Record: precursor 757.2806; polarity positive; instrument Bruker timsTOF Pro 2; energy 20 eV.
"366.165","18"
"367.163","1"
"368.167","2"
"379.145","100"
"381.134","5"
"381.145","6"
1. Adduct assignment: [2M+H]+
2. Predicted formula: C17H22N4O4S
